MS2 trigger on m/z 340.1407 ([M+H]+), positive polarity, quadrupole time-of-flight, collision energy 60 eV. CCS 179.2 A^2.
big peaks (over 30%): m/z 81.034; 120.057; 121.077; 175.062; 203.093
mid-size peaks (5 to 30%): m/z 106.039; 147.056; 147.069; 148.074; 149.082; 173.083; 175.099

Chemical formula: C17H17N5O3
What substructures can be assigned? amide, lactam, pyridine, furan, pyrazole
What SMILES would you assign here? Cc1n[nH]c2ncc(NC(=O)C3CC(=O)N(Cc4ccco4)C3)cc12
